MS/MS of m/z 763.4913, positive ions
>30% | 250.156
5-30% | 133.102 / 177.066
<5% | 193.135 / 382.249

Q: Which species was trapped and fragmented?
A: [2M+H]+
Q: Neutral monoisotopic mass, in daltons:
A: 381.2416
Q: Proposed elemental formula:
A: C23H31N3O2
Q: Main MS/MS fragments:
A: 250.156 C13H20N3O2+; 177.066 C9H9N2O2+; 133.102 C10H13+
Q: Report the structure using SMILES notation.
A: c1(C)ccc(C)c(C(C)NCC(=O)Nc2cccc(C(=O)N(CC)CC)c2)c1
Q: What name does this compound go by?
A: 3-(2-{[1-(2,5-dimethylphenyl)ethyl]amino}acetamido)-N,N-diethylbenzamide
Q: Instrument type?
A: Bruker timsTOF Pro 2
Q: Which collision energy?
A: 40 eV
Q: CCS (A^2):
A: 285.7
